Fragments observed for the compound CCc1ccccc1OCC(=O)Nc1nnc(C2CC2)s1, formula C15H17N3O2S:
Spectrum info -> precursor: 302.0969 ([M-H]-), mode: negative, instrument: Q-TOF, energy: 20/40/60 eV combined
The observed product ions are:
TALL (above 30% of base peak): m/z 121.0665 [C8H9O-]	203.0830	302.0976 [C15H16N3O2S-]
MEDIUM (5-30%): m/z 106.0424	145.0769	244.0915 [C13H14N3S-]
SHORT (below 5%): m/z 140.0284 [C5H6N3S-]	141.0128
